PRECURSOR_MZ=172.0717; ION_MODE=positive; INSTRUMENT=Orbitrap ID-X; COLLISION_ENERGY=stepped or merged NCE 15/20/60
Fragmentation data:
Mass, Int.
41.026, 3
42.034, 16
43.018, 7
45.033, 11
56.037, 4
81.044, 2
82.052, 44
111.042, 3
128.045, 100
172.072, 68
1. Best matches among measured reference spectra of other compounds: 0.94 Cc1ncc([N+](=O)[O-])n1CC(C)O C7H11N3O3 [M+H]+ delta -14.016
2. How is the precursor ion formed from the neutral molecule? [M+H]+
3. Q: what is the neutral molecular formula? C6H9N3O3
4. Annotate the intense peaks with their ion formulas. 128.045 C4H6N3O2+; 82.052 C4H6N2+; 45.033 C2H5O+; 43.018 C2H3O+
5. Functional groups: alcohol; nitro; imidazole
6. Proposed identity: metronidazole
7. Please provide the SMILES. Cc1ncc([N+](=O)[O-])n1CCO
